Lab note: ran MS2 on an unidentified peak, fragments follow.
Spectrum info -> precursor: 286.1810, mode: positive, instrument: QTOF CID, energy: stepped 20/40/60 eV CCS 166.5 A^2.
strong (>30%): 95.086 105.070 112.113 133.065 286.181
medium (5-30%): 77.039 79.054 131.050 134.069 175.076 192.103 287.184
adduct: [M+H-H2O]+
formula: C18H25NO3
groups: amide; alcohol; benzene ring
smiles: O=C(CC1CCOc2ccccc21)NCC1(O)CCCCC1
name: 2-(3,4-dihydro-2H-1-benzopyran-4-yl)-N-[(1-hydroxycyclohexyl)methyl]acetamide
